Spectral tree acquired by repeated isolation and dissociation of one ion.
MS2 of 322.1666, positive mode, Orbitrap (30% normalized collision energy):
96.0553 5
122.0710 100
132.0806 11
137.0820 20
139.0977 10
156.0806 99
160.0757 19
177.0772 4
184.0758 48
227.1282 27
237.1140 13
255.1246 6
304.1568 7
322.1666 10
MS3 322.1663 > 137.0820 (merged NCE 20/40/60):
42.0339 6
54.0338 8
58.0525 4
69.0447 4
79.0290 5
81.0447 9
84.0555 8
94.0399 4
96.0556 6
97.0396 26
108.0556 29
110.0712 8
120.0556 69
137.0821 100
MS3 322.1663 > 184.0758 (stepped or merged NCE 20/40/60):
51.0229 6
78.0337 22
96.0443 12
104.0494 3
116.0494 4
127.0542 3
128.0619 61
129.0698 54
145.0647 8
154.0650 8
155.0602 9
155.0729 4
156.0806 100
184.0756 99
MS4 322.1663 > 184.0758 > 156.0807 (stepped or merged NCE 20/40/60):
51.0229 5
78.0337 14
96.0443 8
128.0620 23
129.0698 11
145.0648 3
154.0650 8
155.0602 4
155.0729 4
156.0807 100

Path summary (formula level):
C18H20N5O+ -(C12H11NO)-> C6H9N4+
C18H20N5O+ -(C6H10N4)-> C12H10NO+ -(CO)-> C11H10N+
What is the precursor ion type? [M+H]+
Formula: C18H19N5O
Resolved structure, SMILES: O=C(NCCNc1ncccn1)C(c1ccccc1)n1cccc1
